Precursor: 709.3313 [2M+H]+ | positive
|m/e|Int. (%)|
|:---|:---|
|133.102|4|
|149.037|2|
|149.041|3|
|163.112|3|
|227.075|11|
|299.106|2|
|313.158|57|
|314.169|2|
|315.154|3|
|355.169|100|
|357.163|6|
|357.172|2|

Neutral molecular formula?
C17H26N2O4S
Unsaturation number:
6
functional_groups:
amide; methoxy; sulfonamide; benzene ring; piperazine
Canonical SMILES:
COc1ccc(C(C)(C)C)cc1S(=O)(=O)N1CCN(C(C)=O)CC1
Compound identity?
1-[4-(5-tert-butyl-2-methoxybenzenesulfonyl)piperazin-1-yl]ethan-1-one
Instrument:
Bruker timsTOF Pro 2
Energy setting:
20/40/60 eV combined
CCS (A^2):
268.3
